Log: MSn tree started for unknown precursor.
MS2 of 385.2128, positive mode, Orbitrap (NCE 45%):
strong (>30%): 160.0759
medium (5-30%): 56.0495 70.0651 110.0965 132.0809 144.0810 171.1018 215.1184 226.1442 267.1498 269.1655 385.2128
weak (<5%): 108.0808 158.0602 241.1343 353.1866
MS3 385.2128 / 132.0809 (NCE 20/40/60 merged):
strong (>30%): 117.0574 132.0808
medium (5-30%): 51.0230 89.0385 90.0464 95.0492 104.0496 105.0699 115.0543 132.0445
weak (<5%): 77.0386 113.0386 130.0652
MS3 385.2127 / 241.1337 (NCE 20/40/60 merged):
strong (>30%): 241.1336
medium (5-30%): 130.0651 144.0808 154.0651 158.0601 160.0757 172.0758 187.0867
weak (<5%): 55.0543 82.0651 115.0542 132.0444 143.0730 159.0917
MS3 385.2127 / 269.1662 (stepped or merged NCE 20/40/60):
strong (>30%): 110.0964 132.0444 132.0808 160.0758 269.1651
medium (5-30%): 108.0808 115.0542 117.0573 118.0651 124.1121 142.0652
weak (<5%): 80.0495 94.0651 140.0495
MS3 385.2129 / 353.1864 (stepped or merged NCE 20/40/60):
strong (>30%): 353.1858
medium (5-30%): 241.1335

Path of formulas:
C22H29N2O4+, minus C13H19NO4 gives C9H10N+
C22H29N2O4+, minus C7H12O3 gives C15H17N2O+
C22H29N2O4+, minus C5H8O3 gives C17H21N2O+
C22H29N2O4+, minus CH4O gives C21H25N2O3+
What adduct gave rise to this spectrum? [M+H]+. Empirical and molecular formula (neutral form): C22H28N2O4. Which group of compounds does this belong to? Organoheterocyclic compounds / Indolizidines. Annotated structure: CCC1CN2CCC3(C(=O)Nc4ccccc43)C2CC1C(=COC)C(=O)OC. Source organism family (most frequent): Rubiaceae.
